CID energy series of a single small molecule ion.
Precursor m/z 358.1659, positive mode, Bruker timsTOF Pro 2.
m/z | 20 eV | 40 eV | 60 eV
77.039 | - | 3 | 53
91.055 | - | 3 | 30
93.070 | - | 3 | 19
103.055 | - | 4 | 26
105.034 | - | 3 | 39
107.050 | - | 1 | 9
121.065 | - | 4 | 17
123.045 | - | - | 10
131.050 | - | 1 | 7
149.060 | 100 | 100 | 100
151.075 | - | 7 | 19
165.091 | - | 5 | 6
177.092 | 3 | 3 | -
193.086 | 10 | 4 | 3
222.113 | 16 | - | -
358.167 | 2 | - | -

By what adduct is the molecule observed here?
[M+H]+
What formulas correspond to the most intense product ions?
222.113 C12H16NO3+; 151.075 C9H11O2+; 149.060 C9H9O2+; 121.065 C8H9O+; 105.034 C7H5O+; 103.055 C8H7+; 93.070 C7H9+; 91.055 C7H7+
From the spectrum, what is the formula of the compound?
C20H23NO5
Propose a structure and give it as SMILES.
COc1cc(CCC(=O)NCc2ccc3c(c2)OCCO3)cc(OC)c1
Q: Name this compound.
N-[(2,3-dihydro-1,4-benzodioxin-6-yl)methyl]-3-(3,5-dimethoxyphenyl)propanamide
